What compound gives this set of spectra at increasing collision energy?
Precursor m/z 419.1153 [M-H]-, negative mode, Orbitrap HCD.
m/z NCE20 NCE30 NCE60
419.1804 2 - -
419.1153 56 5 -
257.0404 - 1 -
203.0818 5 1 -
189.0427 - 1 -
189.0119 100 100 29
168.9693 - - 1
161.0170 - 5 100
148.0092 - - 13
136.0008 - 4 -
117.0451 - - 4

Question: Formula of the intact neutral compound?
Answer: C20H19F3N4OS
Question: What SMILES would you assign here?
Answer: O=C(CSc1nc2ccccc2[nH]1)N1CCN(c2cccc(C(F)(F)F)c2)CC1
